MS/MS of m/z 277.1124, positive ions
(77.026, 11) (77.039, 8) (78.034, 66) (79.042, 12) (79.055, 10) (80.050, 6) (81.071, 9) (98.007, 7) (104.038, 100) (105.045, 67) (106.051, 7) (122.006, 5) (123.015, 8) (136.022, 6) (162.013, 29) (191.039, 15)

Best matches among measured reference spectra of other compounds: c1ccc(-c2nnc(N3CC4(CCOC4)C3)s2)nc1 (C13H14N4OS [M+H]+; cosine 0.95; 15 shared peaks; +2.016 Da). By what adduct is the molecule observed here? [M+H]+. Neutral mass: 276.1045. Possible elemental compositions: C13H22ClO2P (+1.9 ppm), C13H16N4OS (+2.3 ppm), C8H11F3N8 (-2.7 ppm), C14H17N2O2P (+8.5 ppm); 25 CHNOPSFCl formulas within 10 ppm. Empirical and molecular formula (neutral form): C13H16N4OS. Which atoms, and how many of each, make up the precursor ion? C13H17N4OS+. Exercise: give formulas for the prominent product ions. 191.039 C8H7N4S+, 162.013 C7H4N3S+, 78.034 C5H4N+. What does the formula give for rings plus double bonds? 8. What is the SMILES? OCC1CCCN(c2nnc(-c3ccccn3)s2)C1. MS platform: Bruker timsTOF Pro 2. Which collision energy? 60 eV. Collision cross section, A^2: 159.0.
